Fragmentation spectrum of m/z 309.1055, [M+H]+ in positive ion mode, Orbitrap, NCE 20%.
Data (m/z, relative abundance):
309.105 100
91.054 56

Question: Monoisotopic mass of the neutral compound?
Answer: 308.0983
Question: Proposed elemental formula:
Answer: C18H16N2OS
Question: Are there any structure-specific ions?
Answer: 91.054 = benzyl/tropylium
Question: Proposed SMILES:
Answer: Cc1ccc2c(c1)N=C1C(CC(=O)N1Cc1ccccc1)S2
